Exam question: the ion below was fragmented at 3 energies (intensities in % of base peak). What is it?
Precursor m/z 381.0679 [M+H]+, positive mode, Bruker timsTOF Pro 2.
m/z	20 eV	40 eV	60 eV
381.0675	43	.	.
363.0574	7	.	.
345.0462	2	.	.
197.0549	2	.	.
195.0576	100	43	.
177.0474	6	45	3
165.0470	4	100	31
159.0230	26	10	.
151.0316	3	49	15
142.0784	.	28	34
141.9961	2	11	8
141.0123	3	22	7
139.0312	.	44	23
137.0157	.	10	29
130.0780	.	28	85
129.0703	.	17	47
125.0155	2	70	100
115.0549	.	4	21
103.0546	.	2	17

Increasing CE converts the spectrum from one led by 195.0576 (C11H12ClO+) to one led by 125.0155 (C7H6Cl+).
Product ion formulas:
195.0576 C11H12ClO+, 177.0474 C9H9N2S+, 165.0470 C10H10Cl+, 151.0316 C9H8Cl+, 142.0784 C11H10+, 141.9961 C5H4NO2S+, 141.0123 C5H5N2OS+, 139.0312 C8H8Cl+
State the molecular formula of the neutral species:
C17H17ClN2O4S
Structure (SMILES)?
O=C(O)c1csc(CNC(=O)C2(c3cccc(Cl)c3)CCOCC2)n1
Molecule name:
2-({[4-(3-chlorophenyl)oxan-4-yl]formamido}methyl)-1,3-thiazole-4-carboxylic acid
